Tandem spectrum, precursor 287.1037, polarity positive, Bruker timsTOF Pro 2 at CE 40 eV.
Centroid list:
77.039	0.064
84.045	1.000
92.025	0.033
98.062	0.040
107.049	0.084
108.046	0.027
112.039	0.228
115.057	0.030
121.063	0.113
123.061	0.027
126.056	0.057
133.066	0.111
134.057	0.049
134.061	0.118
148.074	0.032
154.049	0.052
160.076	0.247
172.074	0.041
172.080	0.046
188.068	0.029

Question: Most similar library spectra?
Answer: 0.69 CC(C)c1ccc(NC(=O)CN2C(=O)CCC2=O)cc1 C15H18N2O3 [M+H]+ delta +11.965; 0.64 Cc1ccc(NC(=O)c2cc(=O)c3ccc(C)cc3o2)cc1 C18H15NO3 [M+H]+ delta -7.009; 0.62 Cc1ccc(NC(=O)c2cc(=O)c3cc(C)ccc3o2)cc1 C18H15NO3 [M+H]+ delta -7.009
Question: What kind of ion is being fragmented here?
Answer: [M+H]+
Question: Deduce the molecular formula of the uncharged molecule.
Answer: C15H14N2O4
Question: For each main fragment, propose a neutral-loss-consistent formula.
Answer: 160.076 C10H10NO+; 112.039 C5H6NO2+; 84.045 C4H6NO+
Question: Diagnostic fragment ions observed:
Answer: 77.039 = phenyl
Question: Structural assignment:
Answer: COc1ccc(-c2cc(CN3C(=O)CCC3=O)on2)cc1
